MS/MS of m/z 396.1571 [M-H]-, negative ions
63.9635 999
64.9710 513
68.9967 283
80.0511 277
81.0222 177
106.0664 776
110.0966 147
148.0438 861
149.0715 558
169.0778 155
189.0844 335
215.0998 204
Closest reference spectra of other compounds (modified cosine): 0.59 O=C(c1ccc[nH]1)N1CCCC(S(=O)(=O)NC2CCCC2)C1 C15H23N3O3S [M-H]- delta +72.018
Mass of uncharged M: 397.1647
Formula: C16H26F3N3O3S
Name: N-cyclopentyl-1-[1-(2,2,2-trifluoroethyl)piperidine-4-carbonyl]azetidine-3-sulfonamide
Resolved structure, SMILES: FC(F)(F)CN1CCC(C(=O)N2CC(S(=O)(=O)NC3CCCC3)C2)CC1
Instrument: Bruker timsTOF Pro 2
Energy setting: 60 eV
Collision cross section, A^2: 197.8
